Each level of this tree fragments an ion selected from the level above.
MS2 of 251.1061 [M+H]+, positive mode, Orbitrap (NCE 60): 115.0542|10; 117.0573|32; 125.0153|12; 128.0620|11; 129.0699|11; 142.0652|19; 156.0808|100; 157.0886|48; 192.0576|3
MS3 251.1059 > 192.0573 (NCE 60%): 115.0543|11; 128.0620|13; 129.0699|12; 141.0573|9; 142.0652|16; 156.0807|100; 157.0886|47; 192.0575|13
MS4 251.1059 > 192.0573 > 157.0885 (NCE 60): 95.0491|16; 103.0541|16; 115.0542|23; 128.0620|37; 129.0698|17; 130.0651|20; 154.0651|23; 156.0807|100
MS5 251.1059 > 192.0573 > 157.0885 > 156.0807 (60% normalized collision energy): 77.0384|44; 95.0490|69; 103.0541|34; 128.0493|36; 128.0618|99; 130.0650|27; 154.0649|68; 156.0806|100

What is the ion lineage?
C12H16ClN4+ -(CH5N3)-> C11H11ClN+ -(Cl)-> C11H11N+ -(H)-> C11H10N+
1. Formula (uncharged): C12H15ClN4
2. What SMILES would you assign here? CNC(C)c1cn(-c2ccc(Cl)cc2C)nn1
